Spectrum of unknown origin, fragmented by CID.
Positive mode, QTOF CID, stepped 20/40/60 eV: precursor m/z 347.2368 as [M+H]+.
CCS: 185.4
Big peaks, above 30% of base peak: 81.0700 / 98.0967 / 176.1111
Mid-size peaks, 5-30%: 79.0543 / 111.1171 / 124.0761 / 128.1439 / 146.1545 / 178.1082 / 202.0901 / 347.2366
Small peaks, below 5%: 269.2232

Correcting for [M+H]+, the parent compound comes out at 347.2368 - 1.0073 = 346.2295 Da.
My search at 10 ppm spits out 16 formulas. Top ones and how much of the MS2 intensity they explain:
C15H28F2N6O +0.7 ppm, 59%
C17H34N2O3S +1.5 ppm, 98%
C17H31FN2O4 +7.9 ppm, 57%
C13H30N8OS +9.2 ppm, 92%
Final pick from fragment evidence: C17H34N2O3S, at +1.5 ppm, RDBE 2.
How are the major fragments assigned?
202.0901 C9H16NO2S+, loss of C8H19NO
176.1111 C8H18NOS+, loss of C9H17NO2
146.1545 C8H20NO+, loss of C9H15NO2S
128.1439 C8H18N+, loss of C9H17NO3S
98.0967 C6H12N+, loss of C11H23NO3S
81.0700 C6H9+, loss of C11H26N2O3S
79.0543 C6H7+, loss of C11H28N2O3S
Assign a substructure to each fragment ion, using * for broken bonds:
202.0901 *C(=O)NC1CCCCC1S(=O)CC
176.1111 *NC1CCCCC1S(=O)CC
146.1545 *NCC(C)(C)C(O)C(C)C
128.1439 *NCC(C)(C)C(*)C(C)C
Best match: CCS(=O)C1CCCCC1NC(=O)NCC(C)(C)C(O)C(C)C [C17H34N2O3S]
